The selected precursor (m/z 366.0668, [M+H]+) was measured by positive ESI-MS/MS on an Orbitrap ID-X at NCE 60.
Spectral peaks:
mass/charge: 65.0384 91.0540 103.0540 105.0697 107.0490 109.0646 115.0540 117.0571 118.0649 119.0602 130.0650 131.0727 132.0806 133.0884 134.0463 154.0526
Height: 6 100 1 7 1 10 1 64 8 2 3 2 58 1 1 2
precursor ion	C16H17ClN3O3S+
diagnostic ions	91.0540 = benzyl/tropylium
formula	C16H16ClN3O3S
class	Benzenesulfonamides
smiles	CC1Cc2ccccc2N1NC(=O)c1ccc(Cl)c(S(N)(=O)=O)c1
name	Indapamide
